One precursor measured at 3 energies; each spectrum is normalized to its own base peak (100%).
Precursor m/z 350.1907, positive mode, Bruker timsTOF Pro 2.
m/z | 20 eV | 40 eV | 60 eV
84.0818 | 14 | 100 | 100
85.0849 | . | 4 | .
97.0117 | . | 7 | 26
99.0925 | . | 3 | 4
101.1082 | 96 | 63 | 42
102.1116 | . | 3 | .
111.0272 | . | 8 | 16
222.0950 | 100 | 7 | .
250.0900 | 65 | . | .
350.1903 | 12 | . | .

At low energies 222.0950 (C12H16NOS+) dominates the spectrum; 84.0818 (C5H10N+) does so at high energies.
1. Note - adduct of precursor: [M+H]+
2. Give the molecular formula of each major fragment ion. 250.0900 C13H16NO2S+; 222.0950 C12H16NOS+; 111.0272 C6H7S+; 101.1082 C5H13N2+; 97.0117 C5H5S+; 84.0818 C5H10N+
3. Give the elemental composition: C18H27N3O2S
4. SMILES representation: CN1CCN(C(=O)C2(NC(=O)CCc3ccsc3)CCCC2)CC1
